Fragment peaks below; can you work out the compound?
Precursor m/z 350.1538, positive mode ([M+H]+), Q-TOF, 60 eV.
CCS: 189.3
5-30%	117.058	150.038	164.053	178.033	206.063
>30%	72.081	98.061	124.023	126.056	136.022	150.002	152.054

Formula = C17H23N3O3S
Name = 4-(3,4-dihydro-2H-1,4-benzothiazin-4-yl)-N-[1-(ethylcarbamoyl)ethyl]-4-oxobutanamide
Smiles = CCNC(=O)C(C)NC(=O)CCC(=O)N1CCSc2ccccc21
